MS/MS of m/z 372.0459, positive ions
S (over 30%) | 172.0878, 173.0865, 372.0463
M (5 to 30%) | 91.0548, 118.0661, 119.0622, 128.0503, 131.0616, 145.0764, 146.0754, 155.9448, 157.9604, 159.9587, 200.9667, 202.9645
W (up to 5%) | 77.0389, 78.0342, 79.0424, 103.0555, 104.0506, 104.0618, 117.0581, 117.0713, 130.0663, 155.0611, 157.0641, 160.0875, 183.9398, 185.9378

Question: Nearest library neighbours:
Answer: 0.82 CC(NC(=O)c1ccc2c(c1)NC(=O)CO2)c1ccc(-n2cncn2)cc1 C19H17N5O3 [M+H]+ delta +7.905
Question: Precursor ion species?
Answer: [M+H]+
Question: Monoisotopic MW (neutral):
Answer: 371.0382
Question: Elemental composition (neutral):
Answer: C16H14BrN5O
Question: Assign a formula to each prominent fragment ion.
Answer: 200.9667 C6H6BrN2O+; 172.0878 C10H10N3+; 155.9448 C5H3BrN+; 131.0616 C8H7N2+; 118.0661 C8H8N+
Question: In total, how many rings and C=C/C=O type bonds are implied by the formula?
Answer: 12
Question: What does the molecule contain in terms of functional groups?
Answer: amide, benzene ring, pyridine, aryl bromide
Question: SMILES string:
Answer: CC(NC(=O)c1cncc(Br)c1)c1ccc(-n2cncn2)cc1
Question: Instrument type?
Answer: Bruker timsTOF Pro 2
Question: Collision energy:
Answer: stepped 20/40/60 eV
Question: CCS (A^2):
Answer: 194.9
